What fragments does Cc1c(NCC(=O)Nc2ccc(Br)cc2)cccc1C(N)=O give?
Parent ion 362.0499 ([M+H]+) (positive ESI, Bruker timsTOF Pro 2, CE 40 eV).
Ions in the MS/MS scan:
strong (>30%): 118.0655 120.0810 163.0874
medium (5-30%): 91.0545 134.0607 145.0769 146.0602
weak (<5%): 93.0706 106.0654
